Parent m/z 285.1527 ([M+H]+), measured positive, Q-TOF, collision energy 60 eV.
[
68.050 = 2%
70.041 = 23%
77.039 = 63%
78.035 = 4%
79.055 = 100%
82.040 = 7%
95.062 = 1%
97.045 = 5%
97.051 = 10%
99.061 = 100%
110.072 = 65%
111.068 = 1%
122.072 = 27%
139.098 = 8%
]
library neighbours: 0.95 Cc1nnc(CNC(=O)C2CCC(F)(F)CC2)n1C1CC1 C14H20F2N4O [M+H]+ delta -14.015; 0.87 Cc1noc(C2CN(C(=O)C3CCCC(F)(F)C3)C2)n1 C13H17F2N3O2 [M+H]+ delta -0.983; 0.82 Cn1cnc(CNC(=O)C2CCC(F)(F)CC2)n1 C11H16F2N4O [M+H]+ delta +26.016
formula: C13H18F2N4O
rdbe: 6
groups: amide
smiles: O=C(NCc1nncn1C1CC1)C1CCCC(F)(F)C1
